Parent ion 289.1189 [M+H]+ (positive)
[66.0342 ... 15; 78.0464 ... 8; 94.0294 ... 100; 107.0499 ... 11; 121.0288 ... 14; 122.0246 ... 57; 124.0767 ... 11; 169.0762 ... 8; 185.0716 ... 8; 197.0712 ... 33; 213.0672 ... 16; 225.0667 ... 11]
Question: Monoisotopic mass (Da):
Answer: 288.1110
Question: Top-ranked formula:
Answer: C15H16N2O4
Question: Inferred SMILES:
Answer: COc1cc(C)c(NC(=O)c2cccnc2O)cc1OC
Question: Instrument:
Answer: Bruker timsTOF Pro 2
Question: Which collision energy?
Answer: 60 eV
Question: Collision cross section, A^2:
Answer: 167.7
